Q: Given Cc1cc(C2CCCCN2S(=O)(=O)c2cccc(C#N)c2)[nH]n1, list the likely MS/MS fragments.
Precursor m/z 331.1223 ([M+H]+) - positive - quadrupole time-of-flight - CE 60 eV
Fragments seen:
minor: m/z 108.081, 106.066, 77.039, 119.061, 149.108, 107.060
intermediate: m/z 133.076, 121.076, 94.065, 130.040, 135.092, 93.058, 80.050, 83.061, 92.050, 75.024, 147.092
dominant: m/z 95.061, 102.034, 109.077
CCS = 181.2
